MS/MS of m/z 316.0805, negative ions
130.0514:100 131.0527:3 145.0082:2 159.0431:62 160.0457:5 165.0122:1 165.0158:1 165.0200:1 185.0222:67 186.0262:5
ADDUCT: [M-H]-
FORMULA: C14H14F3NO4
FRAGMENTS: 185.0222 C9H4F3O-, 159.0431 C8H6F3-, 130.0514 C5H8NO3-
SMILES: O=C(O)C1COCCN1C(=O)Cc1cccc(C(F)(F)F)c1
INSTRUMENT: Bruker timsTOF Pro 2
COLLISION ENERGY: 40 eV
CCS: 170.7
